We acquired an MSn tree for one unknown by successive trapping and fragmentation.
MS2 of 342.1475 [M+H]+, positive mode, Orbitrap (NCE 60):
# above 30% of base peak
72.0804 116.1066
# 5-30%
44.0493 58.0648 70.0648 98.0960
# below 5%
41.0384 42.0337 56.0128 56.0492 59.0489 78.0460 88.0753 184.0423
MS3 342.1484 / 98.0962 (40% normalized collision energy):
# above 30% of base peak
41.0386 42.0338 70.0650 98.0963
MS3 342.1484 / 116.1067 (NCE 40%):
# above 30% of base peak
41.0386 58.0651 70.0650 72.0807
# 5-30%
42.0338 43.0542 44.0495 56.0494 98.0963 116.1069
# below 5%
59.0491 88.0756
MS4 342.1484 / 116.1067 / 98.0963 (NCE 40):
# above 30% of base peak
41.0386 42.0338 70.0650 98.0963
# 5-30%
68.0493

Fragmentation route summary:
C15H24N3O4S+, minus C9H12N2O4S gives C6H12N+
C15H24N3O4S+, minus C9H10N2O3S gives C6H14NO+, minus H2O gives C6H12N+
FORMULA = C15H23N3O4S
SMILES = CC1CN(C(=O)NCc2cccc(NS(C)(=O)=O)c2)CCCO1
